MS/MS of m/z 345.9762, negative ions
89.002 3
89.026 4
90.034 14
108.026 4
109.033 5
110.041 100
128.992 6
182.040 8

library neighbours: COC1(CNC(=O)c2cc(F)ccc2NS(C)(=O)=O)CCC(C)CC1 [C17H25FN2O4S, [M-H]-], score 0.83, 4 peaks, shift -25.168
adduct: [M-H]-
formula: C13H8ClF2NO4S
fragments: 128.992 C6H3ClF-, 110.041 C6H5FN-, 109.033 C6H4FN-, 108.026 C6H3FN-, 90.034 C6H4N-
smiles: O=C(O)c1cc(NS(=O)(=O)c2cc(F)cc(Cl)c2)ccc1F
name: 5-(3-chloro-5-fluorobenzenesulfonamido)-2-fluorobenzoic acid
instrument: Bruker timsTOF Pro 2
collision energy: 60 eV
ccs: 167.7
